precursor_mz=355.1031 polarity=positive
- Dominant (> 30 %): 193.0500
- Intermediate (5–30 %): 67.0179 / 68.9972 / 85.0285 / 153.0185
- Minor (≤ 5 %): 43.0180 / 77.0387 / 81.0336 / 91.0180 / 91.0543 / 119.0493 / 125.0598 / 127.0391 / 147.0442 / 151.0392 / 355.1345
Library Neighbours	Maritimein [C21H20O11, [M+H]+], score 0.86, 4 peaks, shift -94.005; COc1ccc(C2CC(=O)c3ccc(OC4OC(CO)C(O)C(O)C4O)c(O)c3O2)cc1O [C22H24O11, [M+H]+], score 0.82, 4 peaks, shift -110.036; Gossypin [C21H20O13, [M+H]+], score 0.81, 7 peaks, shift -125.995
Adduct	[M+H]+
Formula	C16H18O9
Fragments	193.0500 C10H9O4+; 153.0185 C7H5O4+; 147.0442 C9H7O2+; 85.0285 C4H5O2+; 68.9972 C3HO2+; 67.0179 C4H3O+; 43.0180 C2H3O+
Rdbe	8
Np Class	Polyketides > Chromanes
Smiles	Cc1cc(=O)c2c(O)cc(OC3OC(CO)C(O)C(O)C3O)cc2o1
Name	Undulatoside A
Reported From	Sinoadina racemosa, Pancratium biflorum, Helichrysum arenarium
Instrument	Orbitrap ID-X, MSn scans merged into one pseudo-MS2
Collision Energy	NCE 15/20/40/60 merged
